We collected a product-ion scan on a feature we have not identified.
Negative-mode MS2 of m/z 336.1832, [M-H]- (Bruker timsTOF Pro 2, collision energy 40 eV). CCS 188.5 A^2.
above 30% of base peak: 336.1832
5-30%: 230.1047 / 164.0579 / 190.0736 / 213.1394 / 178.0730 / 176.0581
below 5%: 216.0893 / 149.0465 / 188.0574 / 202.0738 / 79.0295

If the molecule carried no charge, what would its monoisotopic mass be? 337.1903. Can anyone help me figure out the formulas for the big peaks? 230.1047 C11H12N5O-; 216.0893 C10H10N5O-; 190.0736 C8H8N5O-; 178.0730 C7H8N5O-; 176.0581 C7H6N5O-; 164.0579 C6H6N5O-; 149.0465 C6H5N4O-. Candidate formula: C19H23N5O. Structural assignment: Cc1ccc(CC2CCCN(c3nc4c(cnn4C)c(=O)[nH]3)C2)cc1.
